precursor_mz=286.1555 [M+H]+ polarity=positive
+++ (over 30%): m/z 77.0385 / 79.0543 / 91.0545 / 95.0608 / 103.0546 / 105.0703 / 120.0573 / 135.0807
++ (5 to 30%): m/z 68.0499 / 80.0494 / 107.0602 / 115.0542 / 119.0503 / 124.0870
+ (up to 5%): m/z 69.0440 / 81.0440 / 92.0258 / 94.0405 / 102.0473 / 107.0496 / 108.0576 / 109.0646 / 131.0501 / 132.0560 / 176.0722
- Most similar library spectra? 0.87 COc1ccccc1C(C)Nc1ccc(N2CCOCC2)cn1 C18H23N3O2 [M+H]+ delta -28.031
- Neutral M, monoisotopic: 285.1477
- Formulas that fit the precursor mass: C10H25Cl2N5 (-1.7 ppm), C16H19N3O2 (+1.7 ppm), C9H24FN5S2 (+8.8 ppm); 20 CHNOPSFCl formulas within 10 ppm
- From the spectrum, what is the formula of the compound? C16H19N3O2
- Top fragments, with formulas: 135.0807 C9H11O+; 120.0573 C6H6N3+; 105.0703 C8H9+; 103.0546 C8H7+; 95.0608 C5H7N2+; 91.0545 C7H7+; 79.0543 C6H7+; 77.0385 C6H5+
- Structure, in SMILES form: COc1cccc(C(C)C(=O)N2CCc3[nH]ncc3C2)c1
- Name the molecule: 2-(3-methoxyphenyl)-1-{1H,4H,5H,6H,7H-pyrazolo[4,3-c]pyridin-5-yl}propan-1-one
- Which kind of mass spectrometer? Bruker timsTOF Pro 2
- CE: 60 eV
- Collision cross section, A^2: 168.1
